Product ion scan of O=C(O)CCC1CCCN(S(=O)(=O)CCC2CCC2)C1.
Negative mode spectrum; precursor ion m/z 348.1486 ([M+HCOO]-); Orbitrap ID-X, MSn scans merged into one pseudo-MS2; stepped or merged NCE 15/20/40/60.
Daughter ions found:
mzs = [302.1426,258.1530,176.0749,156.1028,147.0484,64.9700,63.9622]
intensities = [100,3,20,83,6,18,41]
ion = ["C14H24NO4S-","C13H24NO2S-","C7H14NO2S-","C8H14NO2-","C6H11O2S-","HO2S-","O2S-"]
